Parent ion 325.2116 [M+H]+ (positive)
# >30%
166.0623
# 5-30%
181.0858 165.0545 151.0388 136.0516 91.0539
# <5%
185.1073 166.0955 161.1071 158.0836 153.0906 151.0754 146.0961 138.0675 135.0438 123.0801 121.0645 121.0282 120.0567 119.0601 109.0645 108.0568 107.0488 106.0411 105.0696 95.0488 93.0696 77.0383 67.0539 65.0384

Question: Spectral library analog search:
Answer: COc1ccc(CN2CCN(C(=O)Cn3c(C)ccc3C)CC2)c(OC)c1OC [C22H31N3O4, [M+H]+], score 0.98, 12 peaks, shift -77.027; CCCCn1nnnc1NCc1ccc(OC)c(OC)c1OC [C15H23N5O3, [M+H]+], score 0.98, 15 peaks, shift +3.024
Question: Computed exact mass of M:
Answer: 324.2049
Question: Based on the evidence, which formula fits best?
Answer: C17H28N2O4
Question: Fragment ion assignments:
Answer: 181.0858 C10H13O3+; 166.0623 C9H10O3+; 165.0545 C9H9O3+; 151.0388 C8H7O3+; 136.0516 C8H8O2+; 135.0438 C8H7O2+; 123.0801 C8H11O+; 91.0539 C7H7+
Question: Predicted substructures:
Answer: methoxy, secondary amine, tertiary amine, benzene ring, morpholine
Question: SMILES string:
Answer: COc1ccc(CNCCCN2CCOCC2)c(OC)c1OC
Question: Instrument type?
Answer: Orbitrap ID-X
Question: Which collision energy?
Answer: 60% (normalized)
